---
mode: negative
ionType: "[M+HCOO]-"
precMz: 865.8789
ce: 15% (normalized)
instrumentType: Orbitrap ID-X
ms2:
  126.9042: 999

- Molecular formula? C19H26I3N3O9
- What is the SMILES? CC(=O)N(CC(O)CO)c1c(I)c(C(=O)NCC(O)CO)c(I)c(C(=O)NCC(O)CO)c1I
- Common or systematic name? iohexol
